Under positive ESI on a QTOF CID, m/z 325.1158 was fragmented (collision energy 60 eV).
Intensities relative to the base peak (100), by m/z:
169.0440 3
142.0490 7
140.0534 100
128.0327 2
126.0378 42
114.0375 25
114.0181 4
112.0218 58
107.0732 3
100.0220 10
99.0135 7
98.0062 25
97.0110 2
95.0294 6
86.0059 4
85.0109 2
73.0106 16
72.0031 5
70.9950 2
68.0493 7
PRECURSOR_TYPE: [M+H]+
So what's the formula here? C14H20N4OS2
Putative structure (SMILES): CCC(NC(=O)NCC(C)c1nccs1)c1nc(C)cs1
